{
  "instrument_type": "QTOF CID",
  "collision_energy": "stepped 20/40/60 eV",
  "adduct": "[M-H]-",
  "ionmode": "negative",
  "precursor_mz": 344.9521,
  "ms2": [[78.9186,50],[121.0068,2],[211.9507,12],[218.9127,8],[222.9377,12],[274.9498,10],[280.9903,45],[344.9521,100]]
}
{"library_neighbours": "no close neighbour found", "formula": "C9H10BrF3N2O2S", "diagnostic_ions": "78.9186 = bromide", "smiles": "NCCNS(=O)(=O)c1ccc(Br)cc1C(F)(F)F", "name": "N-(2-aminoethyl)-4-bromo-2-(trifluoromethyl)benzene-1-sulfonamide"}
